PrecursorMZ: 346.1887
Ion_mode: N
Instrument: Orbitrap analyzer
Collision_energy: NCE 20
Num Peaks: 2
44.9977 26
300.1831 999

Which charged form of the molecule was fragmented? [M+HCOO]-. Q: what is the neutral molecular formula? C16H23N5O. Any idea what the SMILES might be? CC(C)n1cc(NC(=O)c2cc(C3CCCCC3)[nH]n2)cn1.
